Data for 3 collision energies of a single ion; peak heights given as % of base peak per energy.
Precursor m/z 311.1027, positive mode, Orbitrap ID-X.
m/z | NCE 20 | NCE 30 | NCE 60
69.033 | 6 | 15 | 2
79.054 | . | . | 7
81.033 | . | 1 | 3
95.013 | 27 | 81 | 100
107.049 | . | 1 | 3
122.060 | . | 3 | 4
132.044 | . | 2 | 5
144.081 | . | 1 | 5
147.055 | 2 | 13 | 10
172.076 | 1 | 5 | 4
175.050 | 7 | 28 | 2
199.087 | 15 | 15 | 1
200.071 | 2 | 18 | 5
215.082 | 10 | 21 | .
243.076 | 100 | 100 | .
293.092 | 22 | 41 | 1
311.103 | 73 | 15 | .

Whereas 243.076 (C13H11N2O3+) is the most intense fragment under gentle conditions, 95.013 (C5H3O2+) prevails under harsh ones.
adduct	[M+H]+
fragments	293.092 C17H13N2O3+, 243.076 C13H11N2O3+, 215.082 C12H11N2O2+, 200.071 C12H10NO2+, 199.087 C12H11N2O+, 175.050 C9H7N2O2+, 147.055 C8H7N2O+, 95.013 C5H3O2+
formula	C17H14N2O4
smiles	Cc1ccc(NC(=O)c2ccco2)cc1NC(=O)c1ccco1
name	N-[5-(2-furoylamino)-2-methylphenyl]-2-furamide
